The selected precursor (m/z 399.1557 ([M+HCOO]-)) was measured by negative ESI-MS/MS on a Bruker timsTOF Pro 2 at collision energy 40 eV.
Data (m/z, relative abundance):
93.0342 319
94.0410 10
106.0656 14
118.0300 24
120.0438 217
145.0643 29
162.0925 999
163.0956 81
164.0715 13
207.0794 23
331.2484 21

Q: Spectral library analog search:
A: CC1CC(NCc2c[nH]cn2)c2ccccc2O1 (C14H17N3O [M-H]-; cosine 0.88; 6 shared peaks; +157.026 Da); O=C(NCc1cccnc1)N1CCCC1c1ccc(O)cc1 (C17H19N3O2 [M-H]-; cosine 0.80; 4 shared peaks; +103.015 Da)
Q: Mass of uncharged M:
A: 354.1580
Q: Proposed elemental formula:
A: C20H22N2O4
Q: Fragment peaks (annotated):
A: 162.0925 C10H12NO-, 120.0438 C7H6NO-, 93.0342 C6H5O-
Q: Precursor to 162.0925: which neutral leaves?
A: C11H11NO5
Q: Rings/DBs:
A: 11
Q: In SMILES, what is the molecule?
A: COC(=O)c1cccc(CNC(=O)NC2CC(C)Oc3ccccc32)c1
